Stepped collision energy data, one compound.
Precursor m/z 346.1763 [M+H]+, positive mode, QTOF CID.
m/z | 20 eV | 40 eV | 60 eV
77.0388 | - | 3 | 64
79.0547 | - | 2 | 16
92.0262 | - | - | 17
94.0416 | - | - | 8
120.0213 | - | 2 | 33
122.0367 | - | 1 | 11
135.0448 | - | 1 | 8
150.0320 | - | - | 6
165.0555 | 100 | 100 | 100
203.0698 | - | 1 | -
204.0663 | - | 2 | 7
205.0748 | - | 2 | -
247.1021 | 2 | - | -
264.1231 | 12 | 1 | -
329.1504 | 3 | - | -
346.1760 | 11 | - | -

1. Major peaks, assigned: 264.1231 C14H18NO4+, 165.0555 C9H9O3+, 79.0547 C6H7+, 77.0388 C6H5+
2. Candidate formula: C18H23N3O4
3. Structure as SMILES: COc1cc(CNC2CCCOC2c2cnn(C)c2)cc2c1OCO2
